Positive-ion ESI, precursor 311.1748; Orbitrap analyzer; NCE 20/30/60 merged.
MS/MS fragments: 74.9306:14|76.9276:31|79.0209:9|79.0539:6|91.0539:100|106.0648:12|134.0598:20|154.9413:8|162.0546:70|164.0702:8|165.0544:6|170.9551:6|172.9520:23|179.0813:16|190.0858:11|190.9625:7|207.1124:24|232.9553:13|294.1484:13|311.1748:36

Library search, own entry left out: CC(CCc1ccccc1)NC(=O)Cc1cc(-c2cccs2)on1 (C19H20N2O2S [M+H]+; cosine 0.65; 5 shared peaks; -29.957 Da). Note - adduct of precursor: [M+H-H2O]+. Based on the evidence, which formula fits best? C19H24N2O3. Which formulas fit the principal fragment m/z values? 207.1124 C11H15N2O2+; 179.0813 C9H11N2O2+; 162.0546 C9H8NO2+; 134.0598 C8H8NO+; 91.0539 C7H7+. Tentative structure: CC(CCc1ccccc1)NCC(O)c1ccc(O)c(C(N)=O)c1. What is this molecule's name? labetalol.
